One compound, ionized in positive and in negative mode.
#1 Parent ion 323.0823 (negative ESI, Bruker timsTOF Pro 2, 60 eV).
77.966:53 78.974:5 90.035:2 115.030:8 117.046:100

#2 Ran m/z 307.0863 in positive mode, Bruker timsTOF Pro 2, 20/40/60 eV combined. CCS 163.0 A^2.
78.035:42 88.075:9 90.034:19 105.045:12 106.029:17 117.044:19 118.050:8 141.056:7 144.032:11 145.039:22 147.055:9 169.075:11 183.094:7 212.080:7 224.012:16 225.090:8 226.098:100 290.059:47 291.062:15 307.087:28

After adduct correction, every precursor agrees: 324.0896 from 323.0823 as [M-H]-, 324.0896 from 307.0863 as [M+H-H2O]+.
formula: C13H16N4O4S
fragments: from the [M+H-H2O]+ precursor, 290.059 C13H12N3O3S+, 226.098 C13H12N3O+, 145.039 C8H5N2O+, 117.044 C7H5N2+, 90.034 C6H4N+
smiles: NS(=O)(=O)c1nc(C(=O)NCC(O)C2CC2)n2ccccc12
